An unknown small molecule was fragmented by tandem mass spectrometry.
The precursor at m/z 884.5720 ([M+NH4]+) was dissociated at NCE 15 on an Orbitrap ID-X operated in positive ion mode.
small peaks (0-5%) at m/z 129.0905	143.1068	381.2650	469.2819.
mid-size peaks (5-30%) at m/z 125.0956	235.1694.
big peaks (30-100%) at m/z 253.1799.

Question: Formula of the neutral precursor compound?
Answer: C47H78O14
Question: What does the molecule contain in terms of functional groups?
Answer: carboxylic acid, ketone, alcohol, methoxy
Question: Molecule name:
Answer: Dianemycin
Question: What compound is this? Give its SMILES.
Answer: COC1CCC(OC2CC(C3(C)CCC4(CC(O)C(C)C(C(C)C=C(C)C(=O)C(C)CC(C)C(=O)O)O4)O3)OC3(OC(C4OC(O)(CO)C(C)CC4C)CC3C)C2C)OC1C
